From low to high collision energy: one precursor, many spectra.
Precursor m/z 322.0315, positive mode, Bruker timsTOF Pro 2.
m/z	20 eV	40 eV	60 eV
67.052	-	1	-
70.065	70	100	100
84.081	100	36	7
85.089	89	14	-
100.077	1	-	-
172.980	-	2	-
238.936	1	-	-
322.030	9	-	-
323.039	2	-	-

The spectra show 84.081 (C5H10N+) as the strongest signal at low energy, with 70.065 (C4H8N+) taking its place at high energy.
Question: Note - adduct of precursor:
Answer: [M+H]+
Question: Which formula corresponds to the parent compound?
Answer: C12H13ClFNO4S
Question: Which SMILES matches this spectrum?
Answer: C1CC1N(CC)S(=O)(=O)c1cc(F)c(Cl)c(C(=O)O)c1
